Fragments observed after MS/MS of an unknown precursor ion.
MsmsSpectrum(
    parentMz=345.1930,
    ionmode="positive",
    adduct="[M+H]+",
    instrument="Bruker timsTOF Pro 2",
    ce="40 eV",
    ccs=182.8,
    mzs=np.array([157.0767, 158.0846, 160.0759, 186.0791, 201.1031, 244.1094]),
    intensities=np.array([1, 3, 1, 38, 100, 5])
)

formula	C18H24N4O3
groups	methoxy, urea, benzene ring, morpholine, imidazole
smiles	COc1cccc(C(NC(=O)N2CCOCC2C)c2nccn2C)c1
name	N-[(3-methoxyphenyl)(1-methyl-1H-imidazol-2-yl)methyl]-3-methylmorpholine-4-carboxamide
